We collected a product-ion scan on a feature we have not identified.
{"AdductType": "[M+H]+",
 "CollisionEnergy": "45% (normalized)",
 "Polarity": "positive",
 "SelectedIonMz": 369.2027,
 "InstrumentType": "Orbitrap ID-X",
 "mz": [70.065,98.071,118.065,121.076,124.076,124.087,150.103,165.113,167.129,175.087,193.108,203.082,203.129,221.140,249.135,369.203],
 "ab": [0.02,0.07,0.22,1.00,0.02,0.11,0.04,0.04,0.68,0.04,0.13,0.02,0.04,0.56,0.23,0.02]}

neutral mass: 368.1961
fragments: 221.140 C11H17N4O+, 167.129 C8H15N4+, 121.076 C7H9N2+
formula: C19H24N6O2
groups: amide, lactam, pyridine, piperazine, imidazole
smiles: CN1C(=O)CC(C(=O)N2CCN(c3nccn3C)CC2)C1c1cccnc1
